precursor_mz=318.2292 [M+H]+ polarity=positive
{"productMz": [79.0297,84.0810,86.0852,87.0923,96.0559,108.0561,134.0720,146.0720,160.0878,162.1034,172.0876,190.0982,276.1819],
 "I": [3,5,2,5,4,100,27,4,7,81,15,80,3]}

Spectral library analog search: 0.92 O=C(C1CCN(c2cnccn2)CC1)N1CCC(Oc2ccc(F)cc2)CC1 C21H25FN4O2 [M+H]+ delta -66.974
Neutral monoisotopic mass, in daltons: 317.2216
Formulas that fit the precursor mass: C17H27N5O (+1.1 ppm), C17H35NS2 (+2.6 ppm), C17H32FNOS (+9.6 ppm); 9 CHNOPSFCl formulas within 10 ppm
Composition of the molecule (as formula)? C17H27N5O
Which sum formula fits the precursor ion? C17H28N5O+
Total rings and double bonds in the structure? 7
What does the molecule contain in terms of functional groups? amide; tertiary amine; piperidine; pyrrolidine
In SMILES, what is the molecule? CC1CN(C(=O)C2CCN(c3cnccn3)CC2)CC1N(C)C
Chemical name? N,N,4-trimethyl-1-[1-(pyrazin-2-yl)piperidine-4-carbonyl]pyrrolidin-3-amine
Which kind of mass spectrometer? Bruker timsTOF Pro 2
Collision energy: 40 eV
CCS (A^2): 180.2
